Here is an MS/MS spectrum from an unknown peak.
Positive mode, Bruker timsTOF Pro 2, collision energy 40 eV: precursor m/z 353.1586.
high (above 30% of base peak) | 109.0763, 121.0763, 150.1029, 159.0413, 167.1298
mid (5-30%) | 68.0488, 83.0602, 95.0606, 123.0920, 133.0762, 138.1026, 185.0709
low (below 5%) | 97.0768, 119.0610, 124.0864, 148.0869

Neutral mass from [M+H]+: 353.1586 - 1.0073 = 352.1513 Da.
60 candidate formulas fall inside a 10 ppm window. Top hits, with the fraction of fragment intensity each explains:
C17H19F3N4O +0.6 ppm, 100%
C15H16N10O +1.3 ppm, 100%
C15H24N6S2 +2.7 ppm, 100%
Explained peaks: C17H19F3N4O ties C15H16N10O. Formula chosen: C17H19F3N4O (+0.6 ppm, RDBE 9).
My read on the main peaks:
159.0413 C8H6F3+, loss of C9H14N4O
150.1029 C8H12N3+, loss of C9H8F3NO
138.1026 C7H12N3+, loss of C10H8F3NO
133.0762 C8H9N2+, loss of C9H11F3N2O
123.0920 C7H11N2+, loss of C10H9F3N2O
121.0763 C7H9N2+, loss of C10H11F3N2O
109.0763 C6H9N2+, loss of C11H11F3N2O
95.0606 C5H7N2+, loss of C12H13F3N2O
83.0602 C4H7N2+, loss of C13H13F3N2O
The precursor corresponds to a C17H19F3N4O species with structure Cn1cnc(C2CN(C(=O)Cc3ccccc3C(F)(F)F)CC2N)c1.
Any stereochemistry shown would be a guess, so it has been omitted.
